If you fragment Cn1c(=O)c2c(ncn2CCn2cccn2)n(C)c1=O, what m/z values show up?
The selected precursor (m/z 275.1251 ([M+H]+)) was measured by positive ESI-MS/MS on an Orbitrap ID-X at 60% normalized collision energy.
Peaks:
strong (>30%): 95.0604 [C5H7N2+] 122.0713
medium (5-30%): 207.0879 [C9H11N4O2+] 69.0447 [C3H5N2+] 134.0713 68.0494 123.0553 42.0339 163.0979 [C8H11N4+] 150.0663 136.0870 107.0604 54.0339 120.0556 148.0744 [C7H8N4+] 110.0712 108.0556 93.0447 [C5H5N2+] 81.0447 [C4H5N2+] 152.0455
